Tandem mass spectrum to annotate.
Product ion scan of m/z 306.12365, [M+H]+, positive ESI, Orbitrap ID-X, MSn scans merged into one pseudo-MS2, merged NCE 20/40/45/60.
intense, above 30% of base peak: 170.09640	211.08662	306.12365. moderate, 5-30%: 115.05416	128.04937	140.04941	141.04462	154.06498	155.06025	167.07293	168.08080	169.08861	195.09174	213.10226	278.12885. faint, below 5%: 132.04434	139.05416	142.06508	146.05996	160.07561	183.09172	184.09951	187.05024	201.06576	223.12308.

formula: C18H15N3O2
groups: amide; benzene ring; pyridine; furan
smiles: O=C(NN=Cc1ccoc1)c1cc(C2CC2)nc2ccccc12
name: 2-cyclopropyl-N'-(3-furylmethylene)quinoline-4-carbohydrazide
